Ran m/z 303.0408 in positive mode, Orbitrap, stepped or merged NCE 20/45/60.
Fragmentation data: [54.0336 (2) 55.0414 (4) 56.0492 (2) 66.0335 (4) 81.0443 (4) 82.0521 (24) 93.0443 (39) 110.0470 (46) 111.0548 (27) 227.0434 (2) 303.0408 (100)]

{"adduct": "[M+H]+", "neutral_mass": "302.0337", "formula": "C12H9F3N2O2S", "smiles": "Nc1cccnc1S(=O)(=O)c1cccc(C(F)(F)F)c1"}
